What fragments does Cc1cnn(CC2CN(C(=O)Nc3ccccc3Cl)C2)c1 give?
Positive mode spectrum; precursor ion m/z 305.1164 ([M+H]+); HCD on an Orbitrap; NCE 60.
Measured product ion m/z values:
Peak m/z,norm. int.,ion
178.0974,999,C9H12N3O+
152.1179,62,C8H14N3+
140.0260,49,
135.0914,116,C8H11N2+
122.0835,56,C7H10N2+
121.0757,76,C7H9N2+
108.0804,22,C7H10N+
96.0440,64,C5H6NO+
95.0600,434,C5H7N2+
94.0648,23,C6H8N+
83.0600,25,C4H7N2+
70.0647,32,C4H8N+
68.0491,47,C4H6N+
